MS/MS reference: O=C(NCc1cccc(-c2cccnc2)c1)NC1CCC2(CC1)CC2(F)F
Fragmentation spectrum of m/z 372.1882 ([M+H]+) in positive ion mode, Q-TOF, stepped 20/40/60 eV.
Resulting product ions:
│ MZ │ rel. int. │
│ 79.055 │ 2 │
│ 95.086 │ 9 │
│ 97.045 │ 5 │
│ 105.070 │ 4 │
│ 122.097 │ 5 │
│ 125.077 │ 16 │
│ 142.103 │ 4 │
│ 156.081 │ 3 │
│ 167.073 │ 9 │
│ 168.081 │ 27 │
│ 169.089 │ 31 │
│ 185.108 │ 12 │
│ 211.087 │ 100 │
│ 228.114 │ 16 │
│ 322.192 │ 3 │
│ 352.183 │ 2 │
│ 372.189 │ 82 │
